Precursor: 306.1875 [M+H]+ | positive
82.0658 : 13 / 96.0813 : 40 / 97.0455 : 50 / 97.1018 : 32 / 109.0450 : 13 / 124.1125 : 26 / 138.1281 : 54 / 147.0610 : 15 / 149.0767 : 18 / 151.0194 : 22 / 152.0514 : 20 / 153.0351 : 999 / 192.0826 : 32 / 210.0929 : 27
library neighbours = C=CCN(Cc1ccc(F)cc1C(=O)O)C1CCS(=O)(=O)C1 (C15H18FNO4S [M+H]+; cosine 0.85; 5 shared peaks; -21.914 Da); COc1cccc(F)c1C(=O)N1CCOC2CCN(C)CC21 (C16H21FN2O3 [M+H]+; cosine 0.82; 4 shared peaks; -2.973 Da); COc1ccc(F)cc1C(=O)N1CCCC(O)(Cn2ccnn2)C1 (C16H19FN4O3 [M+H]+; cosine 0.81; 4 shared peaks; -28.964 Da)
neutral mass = 305.1791
formula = C18H24FNO2
fragments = 153.0351 C8H6FO2+, 138.1281 C9H16N+, 97.0455 C6H6F+
groups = carboxylic acid; tertiary amine; benzene ring; aryl fluoride
smiles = CC1CCC(N(Cc2ccc(F)cc2C(=O)O)C2CC2)CC1
name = 2-{[cyclopropyl(4-methylcyclohexyl)amino]methyl}-5-fluorobenzoic acid
instrument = Bruker timsTOF Pro 2
collision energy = 40 eV
ccs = 169.4
